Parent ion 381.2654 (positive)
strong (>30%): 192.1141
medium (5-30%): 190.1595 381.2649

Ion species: [M+H]+. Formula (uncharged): C23H32N4O. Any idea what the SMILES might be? CCC(c1ccccc1)C1CCCN1C(=O)NCCc1cn2c(n1)CCCC2. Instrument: Bruker timsTOF Pro 2. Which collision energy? 20 eV. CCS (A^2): 195.0.
